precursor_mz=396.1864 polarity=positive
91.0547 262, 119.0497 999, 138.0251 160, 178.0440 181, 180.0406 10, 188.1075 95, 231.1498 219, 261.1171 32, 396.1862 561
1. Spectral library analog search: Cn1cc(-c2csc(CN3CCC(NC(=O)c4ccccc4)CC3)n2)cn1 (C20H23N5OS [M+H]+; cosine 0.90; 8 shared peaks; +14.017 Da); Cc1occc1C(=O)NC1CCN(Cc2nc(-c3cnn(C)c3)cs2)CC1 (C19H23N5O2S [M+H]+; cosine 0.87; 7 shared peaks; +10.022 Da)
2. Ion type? [M+H]+
3. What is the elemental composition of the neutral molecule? C21H25N5OS
4. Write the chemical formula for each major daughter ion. 231.1498 C14H19N2O+, 119.0497 C8H7O+, 91.0547 C7H7+
5. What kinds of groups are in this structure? amide; tertiary amine; benzene ring; piperidine; pyrazole; thiazole
6. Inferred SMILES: Cc1ccccc1C(=O)NC1CCN(Cc2nc(-c3cnn(C)c3)cs2)CC1
7. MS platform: Bruker timsTOF Pro 2
8. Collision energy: stepped 20/40/60 eV
9. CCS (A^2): 198.4
